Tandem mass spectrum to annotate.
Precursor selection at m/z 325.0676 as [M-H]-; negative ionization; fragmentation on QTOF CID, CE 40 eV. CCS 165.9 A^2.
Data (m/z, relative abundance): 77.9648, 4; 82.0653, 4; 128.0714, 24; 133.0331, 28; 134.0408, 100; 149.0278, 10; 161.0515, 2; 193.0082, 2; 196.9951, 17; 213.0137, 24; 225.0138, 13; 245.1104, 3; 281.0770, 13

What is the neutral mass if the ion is [M-H]-? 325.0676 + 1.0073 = 326.0749 Da.
formula_candidates=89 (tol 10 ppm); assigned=C14H15FN2O4S; error=+3.7 ppm; rdbe=8
Consistent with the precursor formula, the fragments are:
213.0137 C8H6FN2O2S-, loss of C6H8O2
196.9951 C8H4FNO2S-, loss of C6H10NO2
134.0408 C8H5FN-, loss of C6H9NO4S
133.0331 C5H9O2S-, loss of C9H5FN2O2
128.0714 C6H10NO2-, loss of C8H4FNO2S
Match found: C14H15FN2O4S / CC1(C(=O)O)CCN(S(=O)(=O)c2c[nH]c3cccc(F)c23)C1
